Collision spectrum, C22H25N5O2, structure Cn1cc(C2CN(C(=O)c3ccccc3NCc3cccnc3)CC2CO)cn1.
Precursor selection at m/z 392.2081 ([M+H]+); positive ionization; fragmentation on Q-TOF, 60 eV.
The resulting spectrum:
major (over 30%): m/z 92.050 [C6H6N+] 132.045 [C8H6NO+] 166.066 [C12H8N+] 211.087 [C13H11N2O+]
moderate (5 to 30%): m/z 77.039 [C6H5+] 104.050 [C7H6N+] 106.029 [C6H4NO+] 153.103 [C8H13N2O+] 156.082 [C11H10N+] 181.076 [C12H9N2+] 182.061 [C12H8NO+] 182.083 [C12H10N2+] 183.092 [C12H11N2+] 184.075 [C12H10NO+] 209.071 [C13H9N2O+] 210.080
Ion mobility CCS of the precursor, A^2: 190.6
